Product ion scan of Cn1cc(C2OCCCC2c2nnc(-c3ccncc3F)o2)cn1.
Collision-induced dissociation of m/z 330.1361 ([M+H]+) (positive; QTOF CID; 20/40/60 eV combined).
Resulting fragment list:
strong (>30%): 95.0609 [C5H7N2+] 312.1258 [C16H15FN5O+] 330.1366 [C16H17FN5O2+]
medium (5-30%): 83.0612 [C4H7N2+] 109.0402 [C5H5N2O+] 121.0765 [C7H9N2+] 124.0198 147.0919 [C9H11N2+] 165.1028 [C9H13N2O+] 175.0865 192.0574 [C9H7FN3O+] 220.0885 [C11H11FN3O+] 248.0835 [C12H11FN3O2+]
weak (<5%): 96.0249 [C5H3FN+] 165.0663 284.0945 [C14H11FN5O+]
